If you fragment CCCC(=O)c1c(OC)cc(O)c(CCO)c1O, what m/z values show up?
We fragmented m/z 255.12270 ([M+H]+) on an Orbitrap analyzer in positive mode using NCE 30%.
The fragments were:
weak (0-5%) | 149.05972; 163.07550; 177.05502; 204.07864
medium (5-30%) | 165.05484; 191.10651
strong (30-100%) | 219.10175; 237.11232
